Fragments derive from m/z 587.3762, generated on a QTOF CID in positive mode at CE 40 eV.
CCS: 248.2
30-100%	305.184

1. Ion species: [2M+Na]+
2. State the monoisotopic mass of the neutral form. 282.1943
3. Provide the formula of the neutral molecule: C15H26N2O3
